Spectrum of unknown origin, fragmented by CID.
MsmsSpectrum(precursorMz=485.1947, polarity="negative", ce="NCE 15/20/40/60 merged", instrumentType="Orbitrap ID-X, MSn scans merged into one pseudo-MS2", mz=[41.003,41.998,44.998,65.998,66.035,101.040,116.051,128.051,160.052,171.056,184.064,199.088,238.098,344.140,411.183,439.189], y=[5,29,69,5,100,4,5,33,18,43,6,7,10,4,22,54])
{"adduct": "[M+HCOO]-", "fragments": "439.189 C25H23N6O2-, 171.056 C10H7N2O-, 128.051 C9H6N-, 66.035 C4H4N-, 41.998 CNO-", "neutral_losses": "CH2O2 (formic acid from the adduct) to 439.189", "diagnostic_ions": "41.998 = cyanate", "formula": "C25H24N6O2", "smiles": "COc1ccc2[nH]cc(CCNC(=O)c3nnn(Cc4ccccc4)c3-n3cccc3)c2c1"}
